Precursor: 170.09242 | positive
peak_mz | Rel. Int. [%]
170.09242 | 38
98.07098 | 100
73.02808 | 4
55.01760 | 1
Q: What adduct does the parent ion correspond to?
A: [M+H]+
Q: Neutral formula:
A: C7H11N3O2
Q: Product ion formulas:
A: 98.07098 C4H8N3+; 73.02808 C3H5O2+
Q: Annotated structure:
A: c1(C)nc(C)n(CCC(=O)O)n1
Q: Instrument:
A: Orbitrap ID-X
Q: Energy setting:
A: 30% (normalized)
